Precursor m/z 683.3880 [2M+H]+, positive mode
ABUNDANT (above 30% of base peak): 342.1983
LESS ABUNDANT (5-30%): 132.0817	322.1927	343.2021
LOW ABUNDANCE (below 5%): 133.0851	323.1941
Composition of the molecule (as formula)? C20H24FN3O. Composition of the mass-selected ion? C40H49F2N6O2+. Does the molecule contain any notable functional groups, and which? amide; tertiary amine; benzene ring; pyridine; piperidine. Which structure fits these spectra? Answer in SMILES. CN(C)C(=O)c1cccc(CN2CCC(F)(c3ccccn3)CC2)c1. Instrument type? Bruker timsTOF Pro 2. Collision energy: 40 eV. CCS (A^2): 251.9.
